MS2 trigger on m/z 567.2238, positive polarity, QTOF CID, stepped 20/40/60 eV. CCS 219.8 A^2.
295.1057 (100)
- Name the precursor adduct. [2M+Na]+
- Proposed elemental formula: C15H16N2O3
- For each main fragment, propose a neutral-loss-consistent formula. 295.1057 C15H16N2NaO3+
